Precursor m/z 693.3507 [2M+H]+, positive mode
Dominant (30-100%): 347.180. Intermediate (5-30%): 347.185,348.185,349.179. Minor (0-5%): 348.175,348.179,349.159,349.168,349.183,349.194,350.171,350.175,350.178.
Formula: C19H26N2O2S
Precursor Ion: C38H53N4O4S2+
Rdbe: 8
Instrument: Bruker timsTOF Pro 2
Collision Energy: 20 eV
Ccs: 256.1
